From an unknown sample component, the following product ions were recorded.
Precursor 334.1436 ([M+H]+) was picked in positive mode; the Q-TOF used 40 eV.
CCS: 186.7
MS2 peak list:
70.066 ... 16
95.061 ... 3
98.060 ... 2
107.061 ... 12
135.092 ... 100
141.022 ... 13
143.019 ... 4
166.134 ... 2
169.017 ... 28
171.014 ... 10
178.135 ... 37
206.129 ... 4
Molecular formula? C16H20ClN5O. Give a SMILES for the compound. O=C(CN1CCC(c2cnn(C)c2)CC1)Nc1ccc(Cl)cn1.
